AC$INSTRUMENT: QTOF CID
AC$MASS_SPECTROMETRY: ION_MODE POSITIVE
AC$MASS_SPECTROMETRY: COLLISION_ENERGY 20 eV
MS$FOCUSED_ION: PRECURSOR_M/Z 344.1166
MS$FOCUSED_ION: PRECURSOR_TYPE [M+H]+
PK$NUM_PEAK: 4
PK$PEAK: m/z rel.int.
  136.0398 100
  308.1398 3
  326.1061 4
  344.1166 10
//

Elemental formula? C18H18ClN3O2. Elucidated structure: Cn1cccc(C(=O)N2CCN(C3CC3)c3ccc(Cl)cc32)c1=O.
